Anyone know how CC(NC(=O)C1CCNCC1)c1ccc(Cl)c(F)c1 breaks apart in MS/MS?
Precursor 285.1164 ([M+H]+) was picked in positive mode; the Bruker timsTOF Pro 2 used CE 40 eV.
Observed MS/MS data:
84.081 : 936; 94.065 : 317; 101.039 : 218; 112.076 : 953; 121.045 : 313
137.016 : 258; 157.022 : 999
CCS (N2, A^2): 171.1
